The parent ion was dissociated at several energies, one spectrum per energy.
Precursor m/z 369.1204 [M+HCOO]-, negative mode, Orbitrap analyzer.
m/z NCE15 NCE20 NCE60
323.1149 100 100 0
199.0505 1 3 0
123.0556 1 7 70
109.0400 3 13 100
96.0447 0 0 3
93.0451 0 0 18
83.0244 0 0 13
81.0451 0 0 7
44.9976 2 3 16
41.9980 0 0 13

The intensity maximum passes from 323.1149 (C17H15N4O3-) at low energy to 109.0400 (C5H5N2O-) at high energy.
Question: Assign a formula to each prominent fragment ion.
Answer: 323.1149 C17H15N4O3-; 109.0400 C5H5N2O-; 93.0451 C5H5N2-; 41.9980 CNO-
Question: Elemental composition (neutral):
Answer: C17H16N4O3
Question: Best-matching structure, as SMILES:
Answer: Cc1cc(=O)n(CC(=O)NCc2ccc(-c3ccoc3)nc2)cn1
